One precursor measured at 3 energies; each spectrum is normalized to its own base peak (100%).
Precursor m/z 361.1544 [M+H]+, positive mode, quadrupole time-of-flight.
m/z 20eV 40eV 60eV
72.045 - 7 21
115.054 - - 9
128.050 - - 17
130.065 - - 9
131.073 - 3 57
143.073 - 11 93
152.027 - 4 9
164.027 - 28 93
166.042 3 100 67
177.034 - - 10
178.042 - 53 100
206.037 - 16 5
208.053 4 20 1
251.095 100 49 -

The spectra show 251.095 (C13H16ClN2O+) as the strongest signal at low energy, with 178.042 (C10H9ClN+) taking its place at high energy.
Question: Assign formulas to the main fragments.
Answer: 251.095 C13H16ClN2O+, 208.053 C11H11ClNO+, 206.037 C11H9ClNO+, 178.042 C10H9ClN+, 166.042 C9H9ClN+, 164.027 C9H7ClN+, 143.073 C10H9N+, 131.073 C9H9N+
Question: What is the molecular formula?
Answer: C17H21ClN6O
Question: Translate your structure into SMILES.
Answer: c1(CN2CC(CC(=O)N(C)C)c3cc(Cl)ccc32)nnnn1C1CC1
